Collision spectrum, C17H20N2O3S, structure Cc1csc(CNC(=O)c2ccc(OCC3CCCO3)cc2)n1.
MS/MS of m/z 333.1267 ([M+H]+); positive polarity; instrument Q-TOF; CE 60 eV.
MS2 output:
data = [
    (85.066, 60),
    (93.034, 416),
    (121.029, 1000)
]
CCS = 187.8
